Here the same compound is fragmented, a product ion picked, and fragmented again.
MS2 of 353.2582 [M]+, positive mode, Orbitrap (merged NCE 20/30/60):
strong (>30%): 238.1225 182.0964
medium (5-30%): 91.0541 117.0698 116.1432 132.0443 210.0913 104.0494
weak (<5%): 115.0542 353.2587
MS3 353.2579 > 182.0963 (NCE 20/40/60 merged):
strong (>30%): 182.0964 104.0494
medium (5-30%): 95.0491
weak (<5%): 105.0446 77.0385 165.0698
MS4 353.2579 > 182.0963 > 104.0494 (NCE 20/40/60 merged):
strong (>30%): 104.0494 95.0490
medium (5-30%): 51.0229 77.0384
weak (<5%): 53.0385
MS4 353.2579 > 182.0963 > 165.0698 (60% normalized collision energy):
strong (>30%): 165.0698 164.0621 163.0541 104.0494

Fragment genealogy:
C23H33N2O+ -(C10H21NO)-> C13H12N+ -(C6H6)-> C7H6N+
C23H33N2O+ -(C10H21NO)-> C13H12N+ -(H3N)-> C13H9+
Proposed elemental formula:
C23H33N2O+
Elucidated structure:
CC(C)[N+](C)(CCC(C(N)=O)(c1ccccc1)c1ccccc1)C(C)C
Name:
isopropamide
